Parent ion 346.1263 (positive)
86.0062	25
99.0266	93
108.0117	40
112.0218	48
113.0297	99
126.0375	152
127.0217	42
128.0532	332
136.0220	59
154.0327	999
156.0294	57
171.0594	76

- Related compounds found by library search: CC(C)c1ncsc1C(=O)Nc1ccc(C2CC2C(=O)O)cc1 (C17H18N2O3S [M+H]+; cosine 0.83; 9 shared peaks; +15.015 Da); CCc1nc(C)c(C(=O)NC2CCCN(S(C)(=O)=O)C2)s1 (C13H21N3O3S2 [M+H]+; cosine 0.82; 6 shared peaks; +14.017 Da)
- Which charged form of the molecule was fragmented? [M+H]+
- Give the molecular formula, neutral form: C14H23N3O3S2
- Which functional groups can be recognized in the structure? amide; sulfonamide; thiazole
- Structure, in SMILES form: CC(C)c1ncsc1C(=O)NC1CCCC1CNS(C)(=O)=O
- MS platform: Bruker timsTOF Pro 2
- Collision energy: 40 eV
- Collision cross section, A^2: 176.3
